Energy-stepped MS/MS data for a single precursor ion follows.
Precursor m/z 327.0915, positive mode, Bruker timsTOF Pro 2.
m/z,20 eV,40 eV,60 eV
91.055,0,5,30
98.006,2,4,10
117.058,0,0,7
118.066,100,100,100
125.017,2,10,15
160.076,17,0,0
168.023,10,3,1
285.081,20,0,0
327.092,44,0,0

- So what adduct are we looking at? [M+H]+
- Can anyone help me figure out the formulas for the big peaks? 285.081 C14H13N4OS+; 160.076 C10H10NO+; 118.066 C8H8N+; 98.006 C4H4NS+; 91.055 C7H7+
- What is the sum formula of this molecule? C16H14N4O2S
- Candidate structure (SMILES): CC(=O)N1c2ccccc2CC1c1nc(Cc2cncs2)no1
- Compound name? 1-[(2S)-2-{3-[(1,3-thiazol-5-yl)methyl]-1,2,4-oxadiazol-5-yl}-2,3-dihydro-1H-indol-1-yl]ethan-1-one
